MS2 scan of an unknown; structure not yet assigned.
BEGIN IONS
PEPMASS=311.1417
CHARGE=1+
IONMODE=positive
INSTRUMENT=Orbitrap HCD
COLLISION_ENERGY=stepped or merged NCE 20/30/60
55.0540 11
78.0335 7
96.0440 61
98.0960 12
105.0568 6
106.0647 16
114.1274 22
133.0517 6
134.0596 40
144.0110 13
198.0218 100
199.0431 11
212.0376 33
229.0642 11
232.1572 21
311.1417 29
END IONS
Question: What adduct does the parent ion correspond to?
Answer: [M+H]+
Question: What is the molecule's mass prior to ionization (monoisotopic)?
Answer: 310.1351
Question: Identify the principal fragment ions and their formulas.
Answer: 212.0376 C9H10NO3S+, 198.0218 C8H8NO3S+, 114.1274 C7H16N+, 106.0647 C7H8N+, 96.0440 C5H6NO+
Question: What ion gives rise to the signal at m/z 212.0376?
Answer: C9H10NO3S+
Question: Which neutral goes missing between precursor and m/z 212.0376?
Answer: C6H13N
Question: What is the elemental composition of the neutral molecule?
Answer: C15H22N2O3S
Question: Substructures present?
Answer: amide; pyridine
Question: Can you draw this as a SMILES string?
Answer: CC(C(=O)N(C)C1CCCCC1)S(=O)(=O)c1ccccn1
